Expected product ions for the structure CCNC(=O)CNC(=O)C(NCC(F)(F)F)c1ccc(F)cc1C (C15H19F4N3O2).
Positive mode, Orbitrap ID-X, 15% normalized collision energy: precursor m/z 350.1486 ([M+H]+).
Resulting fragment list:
46.065/22 "C2H8N+"
103.086/28 "C4H11N2O+"
150.071/26 "C9H9FN+"
178.066/193 "C10H9FNO+"
206.061/85 "C11H9FNO2+"
223.124/149 "C12H16FN2O+"
251.119/999 "C13H16FN2O2+"
